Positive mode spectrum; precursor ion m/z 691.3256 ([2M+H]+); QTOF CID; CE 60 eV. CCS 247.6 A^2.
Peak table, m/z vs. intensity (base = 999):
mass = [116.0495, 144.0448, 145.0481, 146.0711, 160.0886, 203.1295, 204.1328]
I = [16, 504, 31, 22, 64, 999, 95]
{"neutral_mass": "345.1590", "formula": "C20H19N5O", "fragments": "203.1295 C11H15N4+; 160.0886 C9H10N3+; 144.0448 C9H6NO+", "groups": "amide, nitrile, benzene ring, pyridine, indole", "smiles": "N#Cc1cccnc1N1CCCN(C(=O)c2c[nH]c3ccccc23)CC1"}
